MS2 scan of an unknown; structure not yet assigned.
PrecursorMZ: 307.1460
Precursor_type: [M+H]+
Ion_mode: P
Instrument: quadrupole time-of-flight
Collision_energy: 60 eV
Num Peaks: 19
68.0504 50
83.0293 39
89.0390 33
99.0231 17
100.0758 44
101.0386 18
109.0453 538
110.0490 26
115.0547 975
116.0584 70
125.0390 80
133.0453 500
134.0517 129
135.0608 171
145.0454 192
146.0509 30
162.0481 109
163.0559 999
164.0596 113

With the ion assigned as [M+H]+, the free molecule has mass 307.1460 - 1.0073 = 306.1387.
Against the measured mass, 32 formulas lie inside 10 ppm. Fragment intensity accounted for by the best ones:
C7H21F2N6O3P +2.1 ppm, 77%
C16H19FN2O3 +2.5 ppm, 95%
C14H16F2N6 -5.6 ppm, 62%
C16H19FN2O3 accounts for the largest share of fragment intensity and is selected (+2.5 ppm, RDBE 8).
Key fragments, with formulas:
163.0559 C10H8FO+, loss of C6H12N2O2
145.0454 C10H6F+, loss of C6H14N2O3
133.0453 C9H6F+, loss of C7H14N2O3
115.0547 C9H7+, loss of C7H13FN2O3
109.0453 C7H6F+, loss of C9H14N2O3; fluorobenzyl
Identified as (2S,4S)-N-[(5-fluoro-3-methyl-1-benzofuran-2-yl)methyl]-4-methoxypyrrolidine-2-carboxamide (C16H19FN2O3); SMILES: C1(C(=O)NCc2oc3ccc(F)cc3c2C)CC(OC)CN1
